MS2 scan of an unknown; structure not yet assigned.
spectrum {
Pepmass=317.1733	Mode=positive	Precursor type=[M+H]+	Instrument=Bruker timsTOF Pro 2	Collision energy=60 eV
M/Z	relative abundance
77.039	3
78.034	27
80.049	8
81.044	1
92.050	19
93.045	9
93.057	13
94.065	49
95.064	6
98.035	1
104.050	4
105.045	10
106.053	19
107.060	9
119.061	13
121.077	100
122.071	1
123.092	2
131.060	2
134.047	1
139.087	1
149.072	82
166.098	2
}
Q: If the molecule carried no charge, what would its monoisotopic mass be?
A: 316.1648
Q: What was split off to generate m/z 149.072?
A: C7H12N4O
Q: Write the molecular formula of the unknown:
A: C15H20N6O2
Q: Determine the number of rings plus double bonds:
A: 9
Q: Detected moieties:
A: amide; aniline nitrogen; pyridine
Q: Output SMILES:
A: CN(C)c1ccncc1C(=O)NCC1CCOC1c1ncn[nH]1
